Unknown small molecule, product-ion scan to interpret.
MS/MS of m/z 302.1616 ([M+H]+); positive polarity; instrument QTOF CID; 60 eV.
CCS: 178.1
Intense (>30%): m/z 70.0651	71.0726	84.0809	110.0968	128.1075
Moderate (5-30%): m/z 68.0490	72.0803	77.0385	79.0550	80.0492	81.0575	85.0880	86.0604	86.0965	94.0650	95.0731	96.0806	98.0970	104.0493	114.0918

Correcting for [M+H]+, the parent compound comes out at 302.1616 - 1.0073 = 301.1543 Da.
With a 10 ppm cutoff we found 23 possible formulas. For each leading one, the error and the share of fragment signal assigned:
C15H19N5O2 +1.5 ppm, 100%
C12H20FN5O3 -2.3 ppm, 100%
C13H24N3O3P -4.0 ppm, 100%
C10H20ClN9 +4.3 ppm, 100%
C13H18F3N5 +9.6 ppm, 100%
C15H19N5O2 or C10H20ClN9? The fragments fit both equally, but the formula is C15H19N5O2 (+1.5 ppm, RDBE 9).
Main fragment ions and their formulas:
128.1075 C7H14NO+, loss of C8H6N4O
110.0968 C7H12N+, loss of C8H8N4O2
86.0604 C4H8NO+, loss of C11H12N4O
85.0880 C5H11N+, loss of C10H9N4O2
84.0809 C5H10N+, loss of C10H10N4O2
71.0726 C4H9N+, loss of C11H11N4O2
70.0651 C4H8N+, loss of C11H12N4O2
The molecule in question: 1-(2,6-dimethylmorpholin-4-yl)-2-(5-phenyl-2H-1,2,3,4-tetrazol-2-yl)ethan-1-one (C15H19N5O2), SMILES CC1CN(C(=O)Cn2nnc(-c3ccccc3)n2)CC(C)O1.
